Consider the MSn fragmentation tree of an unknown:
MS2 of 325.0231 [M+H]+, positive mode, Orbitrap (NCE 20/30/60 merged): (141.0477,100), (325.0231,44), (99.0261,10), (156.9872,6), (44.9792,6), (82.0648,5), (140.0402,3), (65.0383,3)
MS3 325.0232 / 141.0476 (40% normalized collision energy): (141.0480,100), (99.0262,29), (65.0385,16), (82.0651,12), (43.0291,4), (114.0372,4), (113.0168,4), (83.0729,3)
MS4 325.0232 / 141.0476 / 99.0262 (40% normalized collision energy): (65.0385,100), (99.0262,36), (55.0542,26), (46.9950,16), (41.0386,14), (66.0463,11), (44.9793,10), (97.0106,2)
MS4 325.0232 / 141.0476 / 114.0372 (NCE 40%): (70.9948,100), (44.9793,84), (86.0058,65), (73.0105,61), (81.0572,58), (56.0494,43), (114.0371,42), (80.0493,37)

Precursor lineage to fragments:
C14H14ClN2OS2+, minus C8H5ClOS gives C6H9N2S+, minus CH2N2 gives C5H7S+
C14H14ClN2OS2+, minus C8H5ClOS gives C6H9N2S+, minus CHN gives C5H8NS+
{"formula": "C14H13ClN2OS2", "smiles": "O=C(CSc1ccc(Cl)cc1)Nc1nc2c(s1)CCC2"}
